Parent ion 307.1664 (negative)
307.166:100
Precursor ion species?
[M-H]-
Formulas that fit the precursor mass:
C16H24N2O4 (+0.2 ppm), C10H25N6O3P (+3.6 ppm), C17H20N6 (-4.1 ppm); 11 CHNOPSFCl formulas within 5 ppm
Identify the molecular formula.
C16H24N2O4
Molecular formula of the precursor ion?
C16H23N2O4-
Count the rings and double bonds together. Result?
6
MS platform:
Orbitrap ID-X
CE:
NCE 20%
